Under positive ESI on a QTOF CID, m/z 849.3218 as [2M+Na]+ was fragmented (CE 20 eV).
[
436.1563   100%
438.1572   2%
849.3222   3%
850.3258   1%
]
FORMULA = C23H27NO4S
FRAGMENTS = 436.1563 C23H27NNaO4S+
